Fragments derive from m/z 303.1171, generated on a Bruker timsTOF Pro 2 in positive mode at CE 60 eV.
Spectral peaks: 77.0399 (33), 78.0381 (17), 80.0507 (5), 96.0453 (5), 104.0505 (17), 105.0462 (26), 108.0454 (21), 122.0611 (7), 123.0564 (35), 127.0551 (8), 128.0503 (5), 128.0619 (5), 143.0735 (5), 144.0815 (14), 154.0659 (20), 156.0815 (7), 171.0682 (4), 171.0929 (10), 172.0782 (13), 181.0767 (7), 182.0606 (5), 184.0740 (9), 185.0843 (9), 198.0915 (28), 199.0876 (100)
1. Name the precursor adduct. [M+H]+
2. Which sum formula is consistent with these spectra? C16H18N2O2S
3. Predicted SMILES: c1(Oc2ccc(CNC(=O)C(C)SC)cn2)ccccc1
